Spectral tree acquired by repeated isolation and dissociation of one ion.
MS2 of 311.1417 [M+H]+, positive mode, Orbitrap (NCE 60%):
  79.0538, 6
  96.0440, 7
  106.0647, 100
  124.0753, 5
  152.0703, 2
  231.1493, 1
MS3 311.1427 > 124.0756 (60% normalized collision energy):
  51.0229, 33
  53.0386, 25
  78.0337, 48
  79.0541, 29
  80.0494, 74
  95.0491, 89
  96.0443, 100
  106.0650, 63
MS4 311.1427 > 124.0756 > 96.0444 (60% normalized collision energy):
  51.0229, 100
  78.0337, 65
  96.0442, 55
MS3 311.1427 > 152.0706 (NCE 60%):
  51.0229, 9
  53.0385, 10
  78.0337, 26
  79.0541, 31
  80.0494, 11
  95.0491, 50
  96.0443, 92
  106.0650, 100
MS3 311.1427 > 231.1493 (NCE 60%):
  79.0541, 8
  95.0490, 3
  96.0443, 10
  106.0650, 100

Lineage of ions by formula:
C15H23N2O3S+ -(C8H13NO2S)-> C7H10NO+ -(C2H4)-> C5H6NO+
C15H23N2O3S+ -(CH4O2S)-> C14H19N2O+
formula: C15H22N2O3S
smiles: CCc1cccnc1C(=O)N1CCCC(S(C)(=O)=O)CC1
